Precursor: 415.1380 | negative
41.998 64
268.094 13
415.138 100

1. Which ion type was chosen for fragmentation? [M-H]-
2. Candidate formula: C21H19F3N4O2
3. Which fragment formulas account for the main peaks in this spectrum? 41.998 CNO-
4. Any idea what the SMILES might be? O=C(NC1(c2nc(-c3ccncc3)no2)CCCCC1)c1ccc(C(F)(F)F)cc1
5. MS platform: Orbitrap ID-X
6. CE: NCE 20
